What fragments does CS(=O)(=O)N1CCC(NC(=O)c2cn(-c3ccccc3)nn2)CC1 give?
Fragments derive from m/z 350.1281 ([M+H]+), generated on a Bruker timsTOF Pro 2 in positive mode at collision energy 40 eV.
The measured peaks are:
- Major [over 30%]: 82.065 [C5H8N+], 84.081 [C5H10N+], 144.045
- Moderate [5 to 30%]: 91.054, 94.066 [C6H8N+], 104.051, 108.012 [C2H6NO2S+], 116.051, 118.065, 133.076, 162.059 [C6H12NO2S+]
- Minor [up to 5%]: 83.073 [C5H9N+]
Ion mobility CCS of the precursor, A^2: 178.2
